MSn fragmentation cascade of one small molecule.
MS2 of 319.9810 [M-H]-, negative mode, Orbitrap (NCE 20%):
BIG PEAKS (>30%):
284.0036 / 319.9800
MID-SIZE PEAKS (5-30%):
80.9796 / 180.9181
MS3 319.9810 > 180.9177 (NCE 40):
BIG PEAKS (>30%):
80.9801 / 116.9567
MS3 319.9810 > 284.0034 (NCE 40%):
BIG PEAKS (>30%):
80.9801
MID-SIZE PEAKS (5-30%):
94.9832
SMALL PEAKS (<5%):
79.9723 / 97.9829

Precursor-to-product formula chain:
C11H11ClNO4S2- -(C7H9NO2)-> C4H2ClO2S2-
What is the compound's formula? C11H12ClNO4S2
Can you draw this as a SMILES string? c1(S(=O)(=O)NCC(OC)c2ccco2)ccc(Cl)s1
